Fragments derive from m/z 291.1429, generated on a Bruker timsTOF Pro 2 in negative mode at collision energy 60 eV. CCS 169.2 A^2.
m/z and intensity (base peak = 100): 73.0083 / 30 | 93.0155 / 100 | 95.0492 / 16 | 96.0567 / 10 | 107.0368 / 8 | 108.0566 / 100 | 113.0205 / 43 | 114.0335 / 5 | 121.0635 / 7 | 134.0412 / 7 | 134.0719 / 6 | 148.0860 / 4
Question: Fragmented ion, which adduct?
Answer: [M-H]-
Question: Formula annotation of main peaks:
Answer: 134.0412 C8H5FN-, 113.0205 C6H3F2-, 108.0566 C5H6N3-, 107.0368 C4H3N4-, 96.0567 C4H6N3-, 95.0492 C4H5N3-, 93.0155 C6H2F-, 73.0083 C6H-
Question: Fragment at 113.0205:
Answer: C6H3F2-
Question: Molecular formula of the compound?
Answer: C15H18F2N4
Question: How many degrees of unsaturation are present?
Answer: 8
Question: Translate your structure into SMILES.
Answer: Cc1nc(C2CCCCN2Cc2cccc(F)c2F)n[nH]1
